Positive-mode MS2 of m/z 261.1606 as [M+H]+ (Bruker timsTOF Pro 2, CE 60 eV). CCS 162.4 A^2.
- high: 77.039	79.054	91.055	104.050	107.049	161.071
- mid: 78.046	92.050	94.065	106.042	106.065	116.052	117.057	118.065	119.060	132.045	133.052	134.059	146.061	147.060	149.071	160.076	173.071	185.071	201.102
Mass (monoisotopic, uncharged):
260.1525
Elemental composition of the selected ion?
C15H21N2O2+
Note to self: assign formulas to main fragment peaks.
161.071 C9H9N2O+, 91.055 C7H7+, 77.039 C6H5+
Suggest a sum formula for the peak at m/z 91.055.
C7H7+
How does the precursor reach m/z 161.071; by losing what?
C6H12O
What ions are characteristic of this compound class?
77.039 = phenyl
Give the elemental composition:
C15H20N2O2
Anyone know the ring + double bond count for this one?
7
Please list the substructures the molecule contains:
alcohol, benzene ring, piperidine
Inferred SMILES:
Cc1ccc2oc(N3CC(C)C(O)C(C)C3)nc2c1
